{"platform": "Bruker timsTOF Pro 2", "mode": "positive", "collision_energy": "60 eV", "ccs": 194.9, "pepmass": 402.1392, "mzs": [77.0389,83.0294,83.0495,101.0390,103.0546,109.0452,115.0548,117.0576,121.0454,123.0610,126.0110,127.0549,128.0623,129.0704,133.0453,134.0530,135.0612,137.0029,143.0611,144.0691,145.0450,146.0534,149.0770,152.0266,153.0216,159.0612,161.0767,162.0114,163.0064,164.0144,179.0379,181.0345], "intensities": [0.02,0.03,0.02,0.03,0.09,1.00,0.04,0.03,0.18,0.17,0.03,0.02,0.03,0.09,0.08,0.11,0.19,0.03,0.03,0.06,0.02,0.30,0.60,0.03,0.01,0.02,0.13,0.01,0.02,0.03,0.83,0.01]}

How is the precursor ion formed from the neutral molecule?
[M+H]+
What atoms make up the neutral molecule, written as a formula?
C21H21ClFN3O2
Identify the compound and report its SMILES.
Cn1c(CNC(=O)C2(c3cccc(F)c3)CCOCC2)nc2cc(Cl)ccc21
